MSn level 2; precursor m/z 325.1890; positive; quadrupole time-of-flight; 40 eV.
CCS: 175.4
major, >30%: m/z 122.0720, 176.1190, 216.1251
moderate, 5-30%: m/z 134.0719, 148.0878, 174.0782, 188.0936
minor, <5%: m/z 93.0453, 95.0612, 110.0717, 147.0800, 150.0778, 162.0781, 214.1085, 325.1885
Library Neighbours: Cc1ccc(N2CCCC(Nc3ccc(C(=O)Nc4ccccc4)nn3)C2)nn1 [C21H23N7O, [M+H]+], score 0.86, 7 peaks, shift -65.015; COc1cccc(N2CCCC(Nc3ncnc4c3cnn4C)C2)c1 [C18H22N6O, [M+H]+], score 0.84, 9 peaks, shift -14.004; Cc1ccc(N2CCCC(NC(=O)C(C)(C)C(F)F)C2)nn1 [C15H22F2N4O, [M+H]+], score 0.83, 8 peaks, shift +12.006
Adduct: [M+H]+
Neutral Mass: 324.1811
Formula: C16H20N8
Fragments: 216.1251 C11H14N5+; 176.1190 C10H14N3+; 122.0720 C6H8N3+
Name: N-{1-methyl-1H-pyrazolo[3,4-d]pyrimidin-4-yl}-1-(6-methylpyridazin-3-yl)piperidin-3-amine
Smiles: c1(C)ccc(N2CCCC(Nc3ncnc4c3cnn4C)C2)nn1
